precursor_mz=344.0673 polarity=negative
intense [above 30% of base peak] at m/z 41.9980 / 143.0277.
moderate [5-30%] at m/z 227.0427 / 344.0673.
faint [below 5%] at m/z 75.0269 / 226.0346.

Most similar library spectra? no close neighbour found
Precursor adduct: [M-H]-
Monoisotopic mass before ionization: 345.0759
What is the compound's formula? C14H14F3N3O2S
Precursor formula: C14H13F3N3O2S-
What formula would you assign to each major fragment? 75.0269 C3H7S-; 41.9980 CNO-
Marker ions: 41.9980 = cyanate
Assigned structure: CCCSc1nnc(CNC(=O)c2cccc(C(F)(F)F)c2)o1
MS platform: Orbitrap ID-X
Collision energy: 20% (normalized)
